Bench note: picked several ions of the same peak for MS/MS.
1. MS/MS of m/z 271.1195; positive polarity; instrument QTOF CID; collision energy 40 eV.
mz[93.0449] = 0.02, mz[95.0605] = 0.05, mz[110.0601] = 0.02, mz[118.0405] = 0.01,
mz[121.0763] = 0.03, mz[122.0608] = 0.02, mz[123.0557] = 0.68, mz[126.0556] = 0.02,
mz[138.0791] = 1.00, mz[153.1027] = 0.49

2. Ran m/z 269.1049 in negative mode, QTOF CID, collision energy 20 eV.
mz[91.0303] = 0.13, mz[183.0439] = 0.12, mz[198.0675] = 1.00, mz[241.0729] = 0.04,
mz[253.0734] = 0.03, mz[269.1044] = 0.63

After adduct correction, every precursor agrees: 270.1122 from 271.1195 as [M+H]+, 270.1122 from 269.1049 as [M-H]-.
Formula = C14H14N4O2
Fragments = from the [M-H]- precursor, 241.0729 C12H9N4O2-, 198.0675 C11H8N3O-, 91.0303 C5H3N2-
Smiles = CCN(C(=O)c1cc(C#N)c[nH]1)c1ccc(OC)nc1
